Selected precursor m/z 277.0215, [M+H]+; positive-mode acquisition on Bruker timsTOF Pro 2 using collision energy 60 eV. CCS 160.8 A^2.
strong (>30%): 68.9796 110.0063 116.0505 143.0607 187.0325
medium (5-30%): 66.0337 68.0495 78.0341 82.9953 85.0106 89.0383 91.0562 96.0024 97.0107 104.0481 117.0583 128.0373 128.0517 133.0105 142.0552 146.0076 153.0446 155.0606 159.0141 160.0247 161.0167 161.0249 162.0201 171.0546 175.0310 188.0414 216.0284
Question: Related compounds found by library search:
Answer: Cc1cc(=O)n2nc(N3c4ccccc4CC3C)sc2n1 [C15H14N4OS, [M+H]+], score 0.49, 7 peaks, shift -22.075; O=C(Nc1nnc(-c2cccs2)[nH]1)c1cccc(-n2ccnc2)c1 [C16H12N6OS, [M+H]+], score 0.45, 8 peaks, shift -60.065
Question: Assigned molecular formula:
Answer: C11H8N4OS2
Question: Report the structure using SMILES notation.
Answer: Cc1csc2[nH]c(C=Cc3csnn3)nc(=O)c12
